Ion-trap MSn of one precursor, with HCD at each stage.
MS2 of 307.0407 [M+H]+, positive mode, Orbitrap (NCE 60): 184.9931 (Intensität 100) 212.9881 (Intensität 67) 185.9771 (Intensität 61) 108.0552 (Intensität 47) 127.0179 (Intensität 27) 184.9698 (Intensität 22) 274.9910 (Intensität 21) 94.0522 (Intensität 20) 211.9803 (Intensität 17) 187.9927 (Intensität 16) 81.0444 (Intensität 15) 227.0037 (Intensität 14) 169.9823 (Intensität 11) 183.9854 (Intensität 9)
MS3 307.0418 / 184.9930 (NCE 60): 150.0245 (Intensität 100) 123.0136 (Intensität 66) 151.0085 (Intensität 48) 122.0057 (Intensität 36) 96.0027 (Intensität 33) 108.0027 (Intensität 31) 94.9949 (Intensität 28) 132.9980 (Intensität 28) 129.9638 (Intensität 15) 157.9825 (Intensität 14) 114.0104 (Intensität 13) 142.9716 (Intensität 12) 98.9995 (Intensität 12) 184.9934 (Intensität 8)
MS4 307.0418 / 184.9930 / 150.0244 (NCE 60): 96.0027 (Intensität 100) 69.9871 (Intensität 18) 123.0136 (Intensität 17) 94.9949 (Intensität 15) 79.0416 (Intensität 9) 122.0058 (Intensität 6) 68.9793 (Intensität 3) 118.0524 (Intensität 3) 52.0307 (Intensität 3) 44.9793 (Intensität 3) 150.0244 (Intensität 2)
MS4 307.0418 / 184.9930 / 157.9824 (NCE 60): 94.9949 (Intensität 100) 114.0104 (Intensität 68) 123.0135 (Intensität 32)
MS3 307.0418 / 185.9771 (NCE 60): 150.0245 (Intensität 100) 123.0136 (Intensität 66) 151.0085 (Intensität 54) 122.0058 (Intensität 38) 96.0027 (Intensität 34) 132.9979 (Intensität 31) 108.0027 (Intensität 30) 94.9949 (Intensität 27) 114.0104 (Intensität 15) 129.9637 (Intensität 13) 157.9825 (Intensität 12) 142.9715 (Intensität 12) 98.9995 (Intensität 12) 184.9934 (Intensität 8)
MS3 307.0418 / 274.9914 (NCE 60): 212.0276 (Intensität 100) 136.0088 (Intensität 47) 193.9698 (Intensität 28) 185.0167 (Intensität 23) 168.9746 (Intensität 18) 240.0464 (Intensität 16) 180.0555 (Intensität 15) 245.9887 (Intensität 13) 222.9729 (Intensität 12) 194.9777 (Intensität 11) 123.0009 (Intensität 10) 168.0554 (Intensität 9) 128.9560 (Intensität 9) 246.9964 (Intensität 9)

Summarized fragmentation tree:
C13H12ClN4OS+, minus C6H6N2O gives C7H6ClN2S+, minus Cl gives C7H6N2S+
C13H12ClN4OS+, minus C6H6N2O gives C7H6ClN2S+, minus CHN gives C6H5ClNS+
C13H12ClN4OS+, minus C6H7N3 gives C7H5ClNOS+
C13H12ClN4OS+, minus CH6N gives C12H6ClN3OS+
Formula: C13H11ClN4OS
Smiles: O(C)c1ccc(Cl)c2sc(NCc3ncccn3)nc12
